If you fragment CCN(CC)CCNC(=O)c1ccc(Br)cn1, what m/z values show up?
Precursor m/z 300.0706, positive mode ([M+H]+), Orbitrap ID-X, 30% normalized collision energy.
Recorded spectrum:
abundant (above 30% of base peak): [226.982]
less abundant (5-30%): [74.096]
low abundance (below 5%): [100.112 / 182.956 / 300.071]
